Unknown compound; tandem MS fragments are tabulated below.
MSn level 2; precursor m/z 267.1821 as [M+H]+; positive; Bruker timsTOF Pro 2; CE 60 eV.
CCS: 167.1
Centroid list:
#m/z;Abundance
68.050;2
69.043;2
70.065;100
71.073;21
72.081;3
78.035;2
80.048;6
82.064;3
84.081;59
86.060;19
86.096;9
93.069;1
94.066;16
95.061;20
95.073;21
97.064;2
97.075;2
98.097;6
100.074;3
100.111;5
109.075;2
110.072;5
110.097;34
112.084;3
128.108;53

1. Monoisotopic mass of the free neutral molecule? 266.1743
2. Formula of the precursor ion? C13H23N4O2+
3. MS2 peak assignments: 128.108 C7H14NO+, 84.081 C5H10N+, 70.065 C4H8N+
4. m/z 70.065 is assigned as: C4H8N+
5. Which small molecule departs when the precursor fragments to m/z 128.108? C6H9N3O
6. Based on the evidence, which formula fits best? C13H22N4O2
7. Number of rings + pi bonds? 5
8. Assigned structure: c1(NC(=O)CN2CC(C)OC(C)C2)c(C)n[nH]c1C
